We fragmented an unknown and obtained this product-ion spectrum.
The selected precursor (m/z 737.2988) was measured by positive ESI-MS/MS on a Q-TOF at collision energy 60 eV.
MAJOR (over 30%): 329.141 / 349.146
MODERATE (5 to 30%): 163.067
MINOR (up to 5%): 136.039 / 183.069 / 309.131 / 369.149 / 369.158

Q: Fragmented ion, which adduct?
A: [2M+H]+
Q: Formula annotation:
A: C17H19F3N4O2
Q: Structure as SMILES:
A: CN(CC1CCc2nc(C(F)(F)F)cn2C1)C(=O)c1ccn(C)c(=O)c1
